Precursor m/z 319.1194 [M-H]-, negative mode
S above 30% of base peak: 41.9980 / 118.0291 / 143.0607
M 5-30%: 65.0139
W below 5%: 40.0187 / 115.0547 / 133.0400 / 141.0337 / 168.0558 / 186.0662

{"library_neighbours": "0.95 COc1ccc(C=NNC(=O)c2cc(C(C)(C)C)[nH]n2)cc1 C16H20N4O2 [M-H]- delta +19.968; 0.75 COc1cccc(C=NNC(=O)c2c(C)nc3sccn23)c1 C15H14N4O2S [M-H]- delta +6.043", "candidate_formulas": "C18H16N4O2 (-2.0 ppm), C11H16N10S (-4.2 ppm), C11H21FN6S2 (+4.3 ppm); 26 CHNOPSFCl formulas within 5 ppm", "formula": "C18H16N4O2", "precursor_ion": "C18H15N4O2-", "name": "5-Phenyl-2H-pyrazole-3-carboxylic acid (4-methoxy-benzylidene)-hydrazide", "smiles": "COc1ccc(C=NNC(=O)c2cc(-c3ccccc3)n[nH]2)cc1", "instrument": "Orbitrap ID-X", "collision_energy": "NCE 60"}
